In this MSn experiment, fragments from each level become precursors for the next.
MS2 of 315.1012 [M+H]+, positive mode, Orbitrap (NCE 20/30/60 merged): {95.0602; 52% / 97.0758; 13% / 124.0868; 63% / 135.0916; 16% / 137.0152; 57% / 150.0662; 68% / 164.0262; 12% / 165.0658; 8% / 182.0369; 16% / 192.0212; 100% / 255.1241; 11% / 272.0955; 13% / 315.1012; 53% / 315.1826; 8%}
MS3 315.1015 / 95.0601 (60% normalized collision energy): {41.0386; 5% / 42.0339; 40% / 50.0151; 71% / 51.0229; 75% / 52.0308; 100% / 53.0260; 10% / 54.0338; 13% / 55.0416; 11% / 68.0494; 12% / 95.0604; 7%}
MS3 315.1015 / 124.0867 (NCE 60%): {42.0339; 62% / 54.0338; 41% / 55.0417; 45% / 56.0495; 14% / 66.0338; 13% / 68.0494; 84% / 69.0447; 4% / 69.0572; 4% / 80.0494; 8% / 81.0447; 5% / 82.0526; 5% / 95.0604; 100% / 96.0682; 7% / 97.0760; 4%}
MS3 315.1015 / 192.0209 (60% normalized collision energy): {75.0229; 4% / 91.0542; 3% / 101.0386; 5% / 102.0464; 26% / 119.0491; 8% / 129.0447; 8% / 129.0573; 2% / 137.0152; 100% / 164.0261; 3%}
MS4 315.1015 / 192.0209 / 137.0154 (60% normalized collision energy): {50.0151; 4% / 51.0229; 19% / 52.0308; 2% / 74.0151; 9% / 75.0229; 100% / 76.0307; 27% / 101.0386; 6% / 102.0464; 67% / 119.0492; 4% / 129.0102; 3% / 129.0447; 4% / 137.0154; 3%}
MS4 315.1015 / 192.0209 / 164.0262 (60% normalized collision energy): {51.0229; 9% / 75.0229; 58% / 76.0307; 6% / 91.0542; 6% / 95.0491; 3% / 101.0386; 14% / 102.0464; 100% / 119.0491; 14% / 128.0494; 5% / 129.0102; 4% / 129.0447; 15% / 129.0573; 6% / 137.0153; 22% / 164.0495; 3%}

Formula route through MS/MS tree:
C16H16ClN4O+, minus C11H9ClN2O gives C5H7N2+
C16H16ClN4O+, minus C10H6ClNO gives C6H10N3+
C16H16ClN4O+, minus C6H9N3 gives C10H7ClNO+, minus C2HNO gives C8H6Cl+
C16H16ClN4O+, minus C6H9N3 gives C10H7ClNO+, minus CO gives C9H7ClN+
Identify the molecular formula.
C16H15ClN4O
Translate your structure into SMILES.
Cc1cc(Cl)cc2cc(C(=O)N3Cc4cnn(C)c4C3)[nH]c12
